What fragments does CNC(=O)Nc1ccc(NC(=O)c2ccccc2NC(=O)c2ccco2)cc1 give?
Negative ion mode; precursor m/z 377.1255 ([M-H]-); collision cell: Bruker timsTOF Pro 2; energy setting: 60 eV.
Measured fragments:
67.0196 | 81 / 105.0454 | 198 / 106.0543 | 283 / 107.0623 | 502 / 118.0313 | 208 / 133.0411 | 999 / 158.0617 | 45 / 164.0828 | 358 / 211.0496 | 28 / 252.0759 | 90 / 278.0577 | 26 / 278.0626 | 28
